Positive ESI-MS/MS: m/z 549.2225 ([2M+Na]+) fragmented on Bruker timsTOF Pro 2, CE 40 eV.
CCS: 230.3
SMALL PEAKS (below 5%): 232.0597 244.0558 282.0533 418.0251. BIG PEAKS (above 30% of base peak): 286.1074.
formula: C14H17NO4
precursor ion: C28H34N2NaO8+
smiles: O=C(O)CCNC(=O)c1ccccc1OCC1CC1
